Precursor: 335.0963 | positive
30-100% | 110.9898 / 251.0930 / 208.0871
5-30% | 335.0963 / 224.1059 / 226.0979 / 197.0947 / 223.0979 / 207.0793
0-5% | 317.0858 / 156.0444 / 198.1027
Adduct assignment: [M+H]+. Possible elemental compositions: C18H14N4OS (+0.6 ppm), C11H20F2O7S (-2.3 ppm), C9H23ClN4O3S2 (-3.0 ppm), C15H21ClFO3P (-3.2 ppm), C10H18F3N2O5P (-4.5 ppm); 44 CHNOPSFCl formulas within 5 ppm. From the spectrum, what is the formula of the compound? C18H14N4OS. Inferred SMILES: Cc1c(-c2cccc(NC(=O)c3cccs3)c2)nc2ncccn12. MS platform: Orbitrap ID-X. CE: NCE 60%.
